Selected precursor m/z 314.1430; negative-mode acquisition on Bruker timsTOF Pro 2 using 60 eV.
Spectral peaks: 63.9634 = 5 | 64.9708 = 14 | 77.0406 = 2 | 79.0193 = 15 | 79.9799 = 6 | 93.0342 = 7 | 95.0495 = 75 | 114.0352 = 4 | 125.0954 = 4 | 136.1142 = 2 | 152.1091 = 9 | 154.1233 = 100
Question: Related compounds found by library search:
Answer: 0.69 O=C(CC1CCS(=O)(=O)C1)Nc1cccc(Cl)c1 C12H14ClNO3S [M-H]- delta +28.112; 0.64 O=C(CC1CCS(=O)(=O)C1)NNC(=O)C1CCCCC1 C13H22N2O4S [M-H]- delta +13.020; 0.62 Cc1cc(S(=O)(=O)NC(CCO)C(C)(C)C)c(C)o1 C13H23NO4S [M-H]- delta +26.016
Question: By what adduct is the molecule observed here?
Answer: [M-H]-
Question: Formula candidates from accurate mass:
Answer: C15H25NO4S (-0.5 ppm), C8H20ClF2N9 (+1.4 ppm), C19H17N5 (+6.0 ppm); 33 CHNOPSFCl formulas within 10 ppm
Question: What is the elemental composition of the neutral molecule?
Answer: C15H25NO4S
Question: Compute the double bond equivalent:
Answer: 4
Question: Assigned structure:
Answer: Cc1cc(S(=O)(=O)NCC2(CCO)CCCCC2)c(C)o1
Question: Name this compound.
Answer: N-{[1-(2-hydroxyethyl)cyclohexyl]methyl}-2,5-dimethylfuran-3-sulfonamide
